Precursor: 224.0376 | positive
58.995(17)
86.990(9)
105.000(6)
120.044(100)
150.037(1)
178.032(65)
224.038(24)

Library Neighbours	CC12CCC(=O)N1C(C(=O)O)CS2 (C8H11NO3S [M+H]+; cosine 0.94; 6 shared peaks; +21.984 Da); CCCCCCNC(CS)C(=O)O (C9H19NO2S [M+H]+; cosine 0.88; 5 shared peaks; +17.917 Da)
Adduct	[M+H]+
Formula	C10H9NO3S
Fragments	178.032 C9H8NOS+, 120.044 C7H6NO+, 58.995 C2H3S+
Neutral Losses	CH2O2 (formic acid (or H2O + CO)) to 178.032
Rdbe	7
Class	Carboxylic acids and derivatives
Groups	carboxylic acid, phenol, thioether, benzene ring
Smiles	O=C(O)C1CSC(c2ccccc2O)=N1
Name	Dihydroaeruginoic acid
Reported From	Zymoseptoria tritici, Septoria tritici
Instrument	Orbitrap ID-X
Collision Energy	30% (normalized)
